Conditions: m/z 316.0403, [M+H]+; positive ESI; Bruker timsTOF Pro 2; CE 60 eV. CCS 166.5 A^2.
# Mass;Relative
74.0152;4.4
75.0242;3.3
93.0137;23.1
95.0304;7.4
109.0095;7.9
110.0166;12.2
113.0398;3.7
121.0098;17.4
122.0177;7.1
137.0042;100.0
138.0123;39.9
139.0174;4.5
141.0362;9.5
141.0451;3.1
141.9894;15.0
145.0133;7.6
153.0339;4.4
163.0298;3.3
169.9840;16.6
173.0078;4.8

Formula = C11H10FN3O5S
Smiles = COC(=O)c1ccc(S(=O)(=O)Nc2noc(C)n2)c(F)c1
Name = methyl 3-fluoro-4-[(5-methyl-1,2,4-oxadiazol-3-yl)sulfamoyl]benzoate
